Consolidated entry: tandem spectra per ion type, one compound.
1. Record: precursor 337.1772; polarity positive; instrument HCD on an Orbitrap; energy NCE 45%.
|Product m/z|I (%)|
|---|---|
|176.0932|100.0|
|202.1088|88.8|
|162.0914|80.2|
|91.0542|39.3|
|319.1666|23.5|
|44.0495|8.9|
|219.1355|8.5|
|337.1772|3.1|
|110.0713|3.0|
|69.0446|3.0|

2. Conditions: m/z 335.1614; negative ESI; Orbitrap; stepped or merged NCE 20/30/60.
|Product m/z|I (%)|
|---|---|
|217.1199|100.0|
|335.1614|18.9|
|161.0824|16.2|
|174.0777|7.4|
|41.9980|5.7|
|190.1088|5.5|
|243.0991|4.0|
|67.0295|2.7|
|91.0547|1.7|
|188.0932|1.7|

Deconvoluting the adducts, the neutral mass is 336.1699 from 337.1772 as [M+H]+, 336.1687 from 335.1614 as [M-H]-.
Formula	C18H20N6O
Fragments	from the [M+H]+ precursor, 319.1666 C18H19N6+; 202.1088 C10H12N5+; 176.0932 C8H10N5+; 162.0914 C10H12NO+; 91.0542 C7H7+
Smiles	Cc1nc(NCCNC(=O)Cc2ccccc2)cc(-n2cccn2)n1
